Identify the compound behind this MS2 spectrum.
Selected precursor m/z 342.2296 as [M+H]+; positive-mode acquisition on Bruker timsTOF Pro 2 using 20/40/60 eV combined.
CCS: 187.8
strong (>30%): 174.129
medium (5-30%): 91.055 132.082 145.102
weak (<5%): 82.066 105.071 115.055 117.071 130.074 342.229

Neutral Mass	341.2216
Formula	C19H27N5O
Groups	tertiary amine; benzene ring; pyrrolidine
Name	5-[(3-methyl-3-phenylpyrrolidin-1-yl)methyl]-1-[(oxan-4-yl)methyl]-1H-1,2,3,4-tetrazole
Smiles	CC1(c2ccccc2)CCN(Cc2nnnn2CC2CCOCC2)C1
